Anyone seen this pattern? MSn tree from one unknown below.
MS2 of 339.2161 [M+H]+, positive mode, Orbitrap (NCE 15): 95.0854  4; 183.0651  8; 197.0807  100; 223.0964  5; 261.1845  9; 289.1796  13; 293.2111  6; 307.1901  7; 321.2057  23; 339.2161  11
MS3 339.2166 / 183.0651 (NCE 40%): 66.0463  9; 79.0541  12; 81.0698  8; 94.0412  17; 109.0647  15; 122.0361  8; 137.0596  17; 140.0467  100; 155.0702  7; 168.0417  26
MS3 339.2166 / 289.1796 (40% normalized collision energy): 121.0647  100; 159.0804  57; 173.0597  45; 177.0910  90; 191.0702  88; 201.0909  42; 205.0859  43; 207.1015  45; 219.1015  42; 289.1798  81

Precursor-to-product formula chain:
C19H31O5+, minus C10H20O gives C9H11O4+
C19H31O5+, minus CH6O2 gives C18H25O3+
FORMULA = C19H30O5
SMILES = COC1=C(OC)C(=O)C(CCCCCCCCCCO)=C(C)C1=O
NAME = idebenone
